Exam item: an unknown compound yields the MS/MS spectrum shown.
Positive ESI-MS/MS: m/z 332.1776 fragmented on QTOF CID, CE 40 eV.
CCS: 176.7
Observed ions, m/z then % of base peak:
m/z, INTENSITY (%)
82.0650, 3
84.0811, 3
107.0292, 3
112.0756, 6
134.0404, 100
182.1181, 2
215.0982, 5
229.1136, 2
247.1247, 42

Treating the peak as [M+H]+ leaves a neutral of 332.1776 - 1.0073 = 331.1703 Da.
Formula: C18H22FN3O2, +2.2 ppm, RDBE 9 (one of 36 candidates at 10 ppm).
Fragment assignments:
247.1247 C14H16FN2O+, loss of C4H7NO
215.0982 C13H12FN2+, loss of C5H11NO2
134.0404 C8H5FN+, loss of C10H18N2O2
112.0756 C6H10NO+, loss of C12H13FN2O
82.0650 C5H8N+, loss of C13H15FN2O2
Cleaved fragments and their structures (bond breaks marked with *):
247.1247 *C(O)C1CCN(Cc2ccc(F)c(C#N)c2)CC1
215.0982 *C1CCN(Cc2ccc(F)c(C#N)c2)CC1
134.0404 *Cc1ccc(F)c(C#N)c1
112.0756 *C(O)C1CCN(*)CC1
Correct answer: C(c1ccc(F)c(C#N)c1)N1CCC(C(O)C(=O)NC2CC2)CC1 with formula C18H22FN3O2
Any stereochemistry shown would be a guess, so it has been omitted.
